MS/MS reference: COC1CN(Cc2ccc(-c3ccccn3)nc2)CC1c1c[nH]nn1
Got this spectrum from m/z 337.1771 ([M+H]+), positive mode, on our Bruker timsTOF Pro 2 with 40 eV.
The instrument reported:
- intense, > 30 %: 169.077 171.092
- moderate, 5–30 %: 141.058 142.066 144.082 157.077
- faint, ≤ 5 %: 156.069 181.110
